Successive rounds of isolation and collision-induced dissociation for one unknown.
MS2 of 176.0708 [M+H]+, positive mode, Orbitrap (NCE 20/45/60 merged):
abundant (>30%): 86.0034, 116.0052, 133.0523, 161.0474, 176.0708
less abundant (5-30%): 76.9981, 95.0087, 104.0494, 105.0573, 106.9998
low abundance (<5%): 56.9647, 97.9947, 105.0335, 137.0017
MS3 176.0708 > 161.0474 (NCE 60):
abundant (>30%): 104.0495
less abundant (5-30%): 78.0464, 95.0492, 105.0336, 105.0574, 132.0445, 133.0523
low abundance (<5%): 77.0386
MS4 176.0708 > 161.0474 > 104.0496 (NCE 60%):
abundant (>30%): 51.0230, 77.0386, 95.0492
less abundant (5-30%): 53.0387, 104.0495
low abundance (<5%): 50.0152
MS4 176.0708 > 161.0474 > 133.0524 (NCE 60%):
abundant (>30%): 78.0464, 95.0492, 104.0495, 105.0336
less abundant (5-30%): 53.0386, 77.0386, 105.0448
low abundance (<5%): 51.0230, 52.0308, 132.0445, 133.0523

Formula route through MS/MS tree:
C10H10NO2+ -(CH3)-> C9H7NO2+ -(CO)-> C8H7NO+
1. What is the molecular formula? C10H9NO2
2. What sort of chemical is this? Isoquinolones and derivatives
3. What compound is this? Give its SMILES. COc1c[nH]c(=O)c2ccccc12
4. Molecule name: 4-methoxy-2h-isoquinolin-1-one
